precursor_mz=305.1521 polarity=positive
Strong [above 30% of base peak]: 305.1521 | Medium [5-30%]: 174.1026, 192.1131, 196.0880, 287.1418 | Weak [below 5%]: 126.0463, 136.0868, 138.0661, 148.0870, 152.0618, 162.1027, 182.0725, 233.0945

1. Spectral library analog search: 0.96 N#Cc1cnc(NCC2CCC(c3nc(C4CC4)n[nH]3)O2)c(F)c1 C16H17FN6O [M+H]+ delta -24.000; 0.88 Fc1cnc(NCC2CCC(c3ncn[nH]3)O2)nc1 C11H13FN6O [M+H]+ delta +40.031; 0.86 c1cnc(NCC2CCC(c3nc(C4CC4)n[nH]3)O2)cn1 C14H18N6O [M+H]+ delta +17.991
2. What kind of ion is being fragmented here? [M+H]+
3. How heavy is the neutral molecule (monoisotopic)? 304.1448
4. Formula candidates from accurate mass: C14H17FN6O (+0.1 ppm), C14H25FN2S2 (+1.7 ppm), C14H25O5P (+2.8 ppm), C13H21FN2O5 (+4.5 ppm), C21H20O2 (-5.0 ppm); 15 CHNOPSFCl formulas within 5 ppm
5. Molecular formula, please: C14H17FN6O
6. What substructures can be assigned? pyrimidine; aryl fluoride
7. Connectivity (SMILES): Fc1cnc(NCC2CCC(c3nc(C4CC4)n[nH]3)O2)nc1
8. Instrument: Orbitrap ID-X
9. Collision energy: NCE 20%
